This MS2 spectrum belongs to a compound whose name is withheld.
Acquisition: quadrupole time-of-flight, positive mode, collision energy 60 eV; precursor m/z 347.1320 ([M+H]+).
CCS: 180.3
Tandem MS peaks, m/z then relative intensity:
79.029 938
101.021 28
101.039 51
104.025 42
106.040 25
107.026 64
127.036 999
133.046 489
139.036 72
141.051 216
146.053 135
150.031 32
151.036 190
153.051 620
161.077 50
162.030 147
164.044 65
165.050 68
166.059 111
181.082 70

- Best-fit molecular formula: C17H16F2N4O2
- Elucidated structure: O=C(c1nccnc1C(N)=O)N1CCC(c2ccc(F)c(F)c2)CC1
